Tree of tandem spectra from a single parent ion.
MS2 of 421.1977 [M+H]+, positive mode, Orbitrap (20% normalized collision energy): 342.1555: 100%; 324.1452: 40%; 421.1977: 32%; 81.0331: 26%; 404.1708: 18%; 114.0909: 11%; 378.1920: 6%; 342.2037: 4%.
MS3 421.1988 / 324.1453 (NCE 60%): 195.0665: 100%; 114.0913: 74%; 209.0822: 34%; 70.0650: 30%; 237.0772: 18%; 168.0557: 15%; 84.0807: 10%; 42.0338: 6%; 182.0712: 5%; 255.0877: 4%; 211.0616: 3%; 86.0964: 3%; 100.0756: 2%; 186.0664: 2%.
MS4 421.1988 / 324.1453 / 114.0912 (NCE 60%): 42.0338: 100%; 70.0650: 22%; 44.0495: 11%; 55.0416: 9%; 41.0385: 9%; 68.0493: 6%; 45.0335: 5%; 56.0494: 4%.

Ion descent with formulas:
C22H25N6O3+, minus C5H7NO gives C17H18N5O2+, minus C11H6N4O gives C6H12NO+
Formula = C22H24N6O3
Smiles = Nc1c(C(=O)NCc2ccco2)c2nc3ccccc3nc2n1CCN1CCOCC1
